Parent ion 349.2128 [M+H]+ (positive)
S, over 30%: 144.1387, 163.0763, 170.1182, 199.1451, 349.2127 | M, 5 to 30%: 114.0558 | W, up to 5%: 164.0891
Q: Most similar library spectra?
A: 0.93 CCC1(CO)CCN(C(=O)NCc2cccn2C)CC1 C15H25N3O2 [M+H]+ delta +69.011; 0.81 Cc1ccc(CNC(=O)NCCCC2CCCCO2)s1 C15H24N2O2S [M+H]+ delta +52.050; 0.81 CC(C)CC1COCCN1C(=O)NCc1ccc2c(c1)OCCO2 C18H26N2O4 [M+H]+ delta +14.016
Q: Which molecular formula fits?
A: C19H28N2O4
Q: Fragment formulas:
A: 199.1451 C10H19N2O2+; 170.1182 C9H16NO2+; 163.0763 C10H11O2+; 144.1387 C8H18NO+; 114.0558 C5H8NO2+
Q: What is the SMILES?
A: CC(C)COC1CCN(C(=O)NCc2ccc3c(c2)OCCCO3)C1
Q: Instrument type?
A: Bruker timsTOF Pro 2
Q: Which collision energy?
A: 20 eV
Q: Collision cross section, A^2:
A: 264.4
